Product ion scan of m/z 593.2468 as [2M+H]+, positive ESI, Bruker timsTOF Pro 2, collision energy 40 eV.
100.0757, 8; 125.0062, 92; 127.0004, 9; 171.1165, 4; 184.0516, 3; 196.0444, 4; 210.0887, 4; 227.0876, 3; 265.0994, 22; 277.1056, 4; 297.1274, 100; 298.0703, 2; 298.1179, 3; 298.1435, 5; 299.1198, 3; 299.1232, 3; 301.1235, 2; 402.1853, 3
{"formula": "C14H20N2O3S", "smiles": "N1(CCOC)CCCN(C(=O)c2cscc2C)CC1=O"}
